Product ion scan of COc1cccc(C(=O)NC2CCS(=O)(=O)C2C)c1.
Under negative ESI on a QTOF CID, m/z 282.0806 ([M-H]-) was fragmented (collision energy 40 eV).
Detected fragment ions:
63.9639:827[O2S-] 92.0274:371[C6H4O-] 93.0018:622[C2H5O2S-] 107.0503:701[C7H7O-] 133.0666:42 147.0429:31[C9H7O2-] 150.0566:144[C8H8NO2-] 160.0393:40[C9H6NO2-] 161.0582:28[C10H9O2-] 163.0760:263[C10H11O2-] 174.0562:336[C10H8NO2-] 176.0706:80[C10H10NO2-] 187.0627:30[C11H9NO2-] 188.0724:46[C11H10NO2-] 190.0875:999[C11H12NO2-] 202.0861:56[C12H12NO2-] 206.0828:51 218.1177:199[C13H16NO2-]
